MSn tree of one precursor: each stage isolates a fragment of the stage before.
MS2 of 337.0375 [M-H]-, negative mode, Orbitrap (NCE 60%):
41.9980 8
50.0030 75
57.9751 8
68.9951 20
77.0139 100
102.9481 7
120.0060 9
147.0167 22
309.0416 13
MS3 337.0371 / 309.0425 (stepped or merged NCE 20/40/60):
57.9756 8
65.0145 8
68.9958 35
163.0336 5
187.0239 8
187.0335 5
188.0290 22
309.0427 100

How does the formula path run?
C14H8F3N4OS-, minus CO gives C13H8F3N4S-
FORMULA	C14H9F3N4OS
SMILES	C(F)(F)(F)c1ccnc(C(=O)Nc2nc3c(C)cccc3s2)n1
